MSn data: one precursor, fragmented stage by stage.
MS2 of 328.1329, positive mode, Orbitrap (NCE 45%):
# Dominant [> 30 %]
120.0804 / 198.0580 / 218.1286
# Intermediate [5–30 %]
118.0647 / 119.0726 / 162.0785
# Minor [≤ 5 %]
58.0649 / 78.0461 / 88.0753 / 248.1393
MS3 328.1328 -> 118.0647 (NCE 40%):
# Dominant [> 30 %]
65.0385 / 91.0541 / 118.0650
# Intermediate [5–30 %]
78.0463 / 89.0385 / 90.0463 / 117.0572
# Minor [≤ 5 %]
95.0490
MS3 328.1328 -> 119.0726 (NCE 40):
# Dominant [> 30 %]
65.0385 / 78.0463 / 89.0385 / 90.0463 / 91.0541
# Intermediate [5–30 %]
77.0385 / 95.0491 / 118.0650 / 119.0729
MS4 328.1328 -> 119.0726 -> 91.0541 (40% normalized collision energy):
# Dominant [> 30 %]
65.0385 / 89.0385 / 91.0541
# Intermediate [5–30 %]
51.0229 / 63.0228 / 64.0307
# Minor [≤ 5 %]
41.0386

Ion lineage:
C14H22N3O4S+ -(C6H14N2O4S)-> C8H8N+
C14H22N3O4S+ -(C6H13N2O4S)-> C8H9N+ -(CH2N)-> C7H7+
ADDUCT	[M+H]+
FORMULA	C14H21N3O4S
SMILES	CN(c1cccc(CNC(=O)NC2(C)COC2)c1)S(C)(=O)=O
